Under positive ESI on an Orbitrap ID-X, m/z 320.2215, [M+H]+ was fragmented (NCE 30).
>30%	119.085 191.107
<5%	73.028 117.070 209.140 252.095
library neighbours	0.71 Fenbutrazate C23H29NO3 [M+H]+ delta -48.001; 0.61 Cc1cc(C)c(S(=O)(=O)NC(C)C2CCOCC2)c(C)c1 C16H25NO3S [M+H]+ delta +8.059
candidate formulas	C17H31F2NS (-1.0 ppm), C13H30N5O2P (+1.6 ppm), C19H29NO3 (-1.6 ppm), C12H29N7OS (-3.8 ppm); 6 CHNOPSFCl formulas within 5 ppm
formula	C19H29NO3
fragments	191.107 C12H15O2+; 119.085 C9H11+
smiles	Cc1cc(C2OCCO2)c(C)cc1CNC1CCOC(C)(C)C1
